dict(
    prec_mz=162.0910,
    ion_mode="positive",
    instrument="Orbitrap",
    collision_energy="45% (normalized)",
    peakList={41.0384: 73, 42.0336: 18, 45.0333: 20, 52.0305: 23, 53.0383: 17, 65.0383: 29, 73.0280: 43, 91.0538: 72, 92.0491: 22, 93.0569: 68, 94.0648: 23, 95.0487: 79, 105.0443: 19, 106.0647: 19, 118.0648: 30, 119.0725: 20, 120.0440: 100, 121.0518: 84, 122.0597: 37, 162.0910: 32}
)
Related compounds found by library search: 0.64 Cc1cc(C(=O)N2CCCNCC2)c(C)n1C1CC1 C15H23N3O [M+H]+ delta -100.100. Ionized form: [M+H-H2O]+. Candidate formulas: C10H13NO2 (-1.9 ppm), C5H14ClN5 (+2.9 ppm). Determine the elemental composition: C10H13NO2. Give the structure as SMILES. Cc1cc(C(=O)O)c(C)n1C1CC1.
